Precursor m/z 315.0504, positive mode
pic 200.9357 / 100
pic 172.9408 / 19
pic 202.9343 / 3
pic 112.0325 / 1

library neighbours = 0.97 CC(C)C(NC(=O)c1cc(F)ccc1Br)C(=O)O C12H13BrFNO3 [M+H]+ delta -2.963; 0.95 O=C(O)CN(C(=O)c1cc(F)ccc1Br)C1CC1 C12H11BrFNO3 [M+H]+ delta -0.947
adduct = [M+H]+
neutral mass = 314.0430
formula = C13H16BrFN2O
precursor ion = C13H17BrFN2O+
fragments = 200.9357 C7H3BrFO+; 172.9408 C6H3BrF+
groups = amide; primary amine; benzene ring; piperidine; aryl fluoride; aryl bromide
smiles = CC1CC(N)CCN1C(=O)c1cc(F)ccc1Br
instrument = Bruker timsTOF Pro 2
collision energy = 40 eV
ccs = 156.9
